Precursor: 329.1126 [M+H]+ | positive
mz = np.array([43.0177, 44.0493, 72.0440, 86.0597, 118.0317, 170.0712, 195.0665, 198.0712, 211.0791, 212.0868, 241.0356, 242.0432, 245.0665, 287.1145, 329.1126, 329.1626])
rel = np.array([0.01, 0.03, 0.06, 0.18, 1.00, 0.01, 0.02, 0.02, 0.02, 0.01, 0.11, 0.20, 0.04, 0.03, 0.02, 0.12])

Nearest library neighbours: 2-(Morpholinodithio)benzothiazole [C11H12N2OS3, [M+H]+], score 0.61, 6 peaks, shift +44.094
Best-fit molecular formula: C18H17FN2OS
Functional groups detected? amide, thioether, benzene ring, indole, aryl fluoride
Candidate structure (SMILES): CC(=O)NCCSc1c(-c2ccc(F)cc2)[nH]c2ccccc12
Instrument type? Orbitrap ID-X
Energy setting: NCE 20/30/60 merged
